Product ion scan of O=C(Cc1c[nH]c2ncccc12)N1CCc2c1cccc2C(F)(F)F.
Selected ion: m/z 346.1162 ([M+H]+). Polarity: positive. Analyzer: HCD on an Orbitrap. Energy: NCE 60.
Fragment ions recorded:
159.0552 11 <C9H7N2O+>; 133.0758 5 <C8H9N2+>; 132.0680 22 <C8H8N2+>; 131.0602 100 <C8H7N2+>; 104.0492 2
